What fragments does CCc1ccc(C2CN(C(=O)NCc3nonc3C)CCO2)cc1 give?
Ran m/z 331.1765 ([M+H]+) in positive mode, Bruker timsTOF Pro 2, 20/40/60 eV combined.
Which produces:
strong (>30%): 192.1390 [C12H18NO+]
medium (5-30%): 119.0861 [C9H11+] 130.0663 [C9H8N+] 132.0817 [C9H10N+] 145.0906 [C10H11N+] 147.1049 [C10H13N+] 218.1180 [C13H16NO2+] 331.1775 [C17H23N4O3+]
CCS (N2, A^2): 180.7
